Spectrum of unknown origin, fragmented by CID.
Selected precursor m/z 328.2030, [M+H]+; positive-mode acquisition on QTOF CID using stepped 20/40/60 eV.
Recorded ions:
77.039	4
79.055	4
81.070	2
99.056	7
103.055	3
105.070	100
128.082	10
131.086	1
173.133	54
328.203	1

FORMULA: C19H25N3O2
SMILES: C1(C(=O)NCc2nnc(CC)o2)(c2ccccc2C)CCCCC1
